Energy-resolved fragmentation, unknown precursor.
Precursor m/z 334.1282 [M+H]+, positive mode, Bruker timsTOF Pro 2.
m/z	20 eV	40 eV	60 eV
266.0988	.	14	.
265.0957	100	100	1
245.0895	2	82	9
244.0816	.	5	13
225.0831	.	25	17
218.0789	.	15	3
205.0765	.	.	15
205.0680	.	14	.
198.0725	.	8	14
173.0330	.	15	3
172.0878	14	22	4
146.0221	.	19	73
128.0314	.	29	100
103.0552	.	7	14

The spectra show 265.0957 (C14H12F3N2+) as the strongest signal at low energy, with 128.0314 (C6H4F2N+) taking its place at high energy.
{"formula": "C16H14F3N5", "smiles": "FC(F)(F)c1cccnc1NCc1cccc(Cn2cncn2)c1"}
